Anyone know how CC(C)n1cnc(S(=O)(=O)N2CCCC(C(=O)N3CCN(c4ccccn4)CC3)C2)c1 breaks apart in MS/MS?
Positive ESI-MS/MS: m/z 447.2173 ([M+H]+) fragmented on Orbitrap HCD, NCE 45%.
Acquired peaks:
       mz       int
-------------------
   70.065         5
  111.092         6
  121.076        10
  149.002         4
  157.043         5
  164.118        23
  173.038         4
  178.098         3
  191.049       100
  220.145         8
  242.060         4
  284.107        35
